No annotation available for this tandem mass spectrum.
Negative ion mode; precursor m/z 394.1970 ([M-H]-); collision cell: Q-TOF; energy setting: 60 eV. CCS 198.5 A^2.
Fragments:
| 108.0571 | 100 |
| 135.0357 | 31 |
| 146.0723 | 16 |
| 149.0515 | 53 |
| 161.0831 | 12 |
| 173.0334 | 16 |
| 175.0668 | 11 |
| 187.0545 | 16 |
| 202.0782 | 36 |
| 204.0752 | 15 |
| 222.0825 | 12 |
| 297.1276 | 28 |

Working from [M-H]-: M = 394.1970 + 1.0073 = 395.2043 Da.
Note: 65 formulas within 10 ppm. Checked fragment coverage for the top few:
C20H30FN3O2S 0.0 ppm, 87%
C18H24F3N7 -0.6 ppm, 92%
C21H34NO2PS -1.3 ppm, 91%
C18H32F2NO4P +1.5 ppm, 86%
m/z 173.0334 fits C18H24F3N7 (as C7H4F3N2-) and rules out C21H34NO2PS.
C18H24F3N7 accounts for the largest share of fragment intensity and is selected (-0.6 ppm, RDBE 9).
Fragment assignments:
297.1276 C15H14FN6-, loss of C3H9F2N
204.0752 C8H9F3N3-, loss of C10H14N4
202.0782 C11H9FN3-, loss of C7H14F2N4
173.0334 C7H4F3N2-, loss of C11H19N5
161.0831 C8H9N4-, loss of C10H14F3N3
149.0515 C8H6FN2-, loss of C10H17F2N5
146.0723 C8H8N3-, loss of C10H15F3N4
108.0571 C5H6N3-, loss of C13H17F3N4
Which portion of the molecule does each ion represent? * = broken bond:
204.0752 *N(*)c1nnc(C(C)C)cc1C(F)(F)F
161.0831 *C1(*)CN(C)CC1c1nnc(C)[nH]1
108.0571 *CC(*)c1nnc(C)[nH]1
Best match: Cc1nnc(C2CN(C)CC23CN(c2nnc(C(C)C)cc2C(F)(F)F)C3)[nH]1 [C18H24F3N7]
